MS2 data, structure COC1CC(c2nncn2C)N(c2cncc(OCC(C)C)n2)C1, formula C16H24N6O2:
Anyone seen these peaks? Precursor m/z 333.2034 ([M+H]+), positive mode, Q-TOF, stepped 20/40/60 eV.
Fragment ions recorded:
80.050	30	C5H6N+
81.045	44	C4H5N2+
84.055	22	C3H6N3+
107.061	63	C6H7N2+
117.045	155	C7H5N2+
134.071	127	C7H8N3+
144.056	216	C8H6N3+
162.067	911	C8H8N3O+
194.093	138	C9H12N3O2+
218.128	21	C12H16N3O+
250.156	999	C13H20N3O2+
333.204	81	C16H25N6O2+
